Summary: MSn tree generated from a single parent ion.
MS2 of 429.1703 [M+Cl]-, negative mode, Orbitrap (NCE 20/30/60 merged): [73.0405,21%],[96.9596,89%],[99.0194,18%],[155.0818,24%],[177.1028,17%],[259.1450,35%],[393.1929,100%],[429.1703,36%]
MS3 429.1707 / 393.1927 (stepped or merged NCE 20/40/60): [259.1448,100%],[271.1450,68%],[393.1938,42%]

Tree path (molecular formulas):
C22H26ClN4O3-, minus ClH gives C22H25N4O3-
1. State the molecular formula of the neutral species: C22H26N4O3
2. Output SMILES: O=C(CNC(=O)C1CCCN(C(=O)c2ccncc2)C1)NCCc1ccccc1
